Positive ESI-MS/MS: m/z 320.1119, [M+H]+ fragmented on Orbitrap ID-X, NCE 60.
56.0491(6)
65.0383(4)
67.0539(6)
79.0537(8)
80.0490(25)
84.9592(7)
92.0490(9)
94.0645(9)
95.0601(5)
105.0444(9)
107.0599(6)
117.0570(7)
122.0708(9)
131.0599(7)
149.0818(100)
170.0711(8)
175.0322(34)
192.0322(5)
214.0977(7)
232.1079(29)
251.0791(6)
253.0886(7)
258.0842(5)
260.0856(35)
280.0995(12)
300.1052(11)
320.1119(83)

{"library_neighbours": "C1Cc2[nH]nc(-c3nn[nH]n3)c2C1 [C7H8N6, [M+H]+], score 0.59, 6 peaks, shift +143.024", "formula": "C15H12F3N5", "fragments": "300.1052 C15H12F2N5+, 280.0995 C15H11FN5+, 94.0645 C6H8N+, 92.0490 C6H6N+, 79.0537 C6H7+", "smiles": "FC(F)(F)c1cccc(Nc2c3c(nc4ncnn24)CCC3)c1", "name": "N-(3-(trifluoromethyl)phenyl)-6,7-dihydro-5H-cyclopenta(d)(1,2,4)triazolo(1,5-a)pyrimidin-8-amine"}
